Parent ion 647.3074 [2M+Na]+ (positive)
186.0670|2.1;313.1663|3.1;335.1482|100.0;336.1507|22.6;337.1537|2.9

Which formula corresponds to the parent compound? C17H20N4O2
So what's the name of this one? 4-methyl-5-{octahydrocyclopenta[b][1,4]oxazine-4-carbonyl}-2-phenyl-2H-1,2,3-triazole
What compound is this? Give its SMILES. Cc1nn(-c2ccccc2)nc1C(=O)N1CCOC2CCCC21
Which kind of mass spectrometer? Bruker timsTOF Pro 2
Collision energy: 20/40/60 eV combined
CCS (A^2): 250.9
